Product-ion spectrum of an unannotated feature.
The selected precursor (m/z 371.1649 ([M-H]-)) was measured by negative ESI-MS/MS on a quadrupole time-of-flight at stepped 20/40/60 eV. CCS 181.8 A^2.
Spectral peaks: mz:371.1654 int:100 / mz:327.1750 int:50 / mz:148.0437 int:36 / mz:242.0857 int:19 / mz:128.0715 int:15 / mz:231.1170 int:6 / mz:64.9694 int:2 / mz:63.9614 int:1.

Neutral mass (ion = [M-H]-): 371.1649 + 1.0073 = 372.1722 Da.
formula_candidates=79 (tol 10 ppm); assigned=C17H28N2O5S; error=+0.8 ppm; rdbe=5
The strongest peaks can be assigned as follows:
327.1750 C16H27N2O3S-, loss of carbon dioxide (CO2)
242.0857 C11H16NO3S-, loss of C6H11NO2
231.1170 C10H19N2O2S-, loss of C7H8O3
148.0437 C5H10NO2S-, loss of C12H17NO3
128.0715 C6H10NO2-, loss of C11H17NO3S
Bond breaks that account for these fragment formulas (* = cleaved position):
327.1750 *C1CCCN(S(=O)(=O)C2CCCN(C(=O)C3CCCC3)C2)C1
242.0857 *S(=O)(=O)C1CCCN(C(=O)C2CCCC2)C1
231.1170 *C1CCCN(S(=O)(=O)C2CCCN(*)C2)C1
128.0715 *N1CCCC(C(=O)O)C1
Final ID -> O=C(O)C1CCCN(S(=O)(=O)C2CCCN(C(=O)C3CCCC3)C2)C1 | C17H28N2O5S
